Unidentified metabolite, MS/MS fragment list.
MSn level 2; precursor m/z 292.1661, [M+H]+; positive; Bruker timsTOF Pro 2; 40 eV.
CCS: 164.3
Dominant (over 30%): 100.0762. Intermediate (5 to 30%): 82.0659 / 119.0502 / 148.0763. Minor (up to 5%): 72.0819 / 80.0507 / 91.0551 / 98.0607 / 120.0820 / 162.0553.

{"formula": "C15H21N3O3", "smiles": "CNC(=O)c1cccc(CNC(=O)C2NCCOC2C)c1", "name": "(2R,3S)-2-methyl-N-{[3-(methylcarbamoyl)phenyl]methyl}morpholine-3-carboxamide"}
